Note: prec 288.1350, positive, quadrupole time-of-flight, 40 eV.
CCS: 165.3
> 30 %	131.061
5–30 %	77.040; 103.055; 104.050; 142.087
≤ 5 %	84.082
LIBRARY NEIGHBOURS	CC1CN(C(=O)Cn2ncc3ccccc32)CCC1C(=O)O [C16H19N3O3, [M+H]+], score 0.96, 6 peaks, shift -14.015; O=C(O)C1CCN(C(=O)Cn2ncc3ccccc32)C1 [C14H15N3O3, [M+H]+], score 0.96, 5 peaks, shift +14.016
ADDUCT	[M+H]+
NEUTRAL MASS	287.1270
FORMULA	C15H17N3O3
DIAGNOSTIC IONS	77.040 = phenyl
SMILES	CC1(C(=O)O)CCN(C(=O)Cn2ncc3ccccc32)C1
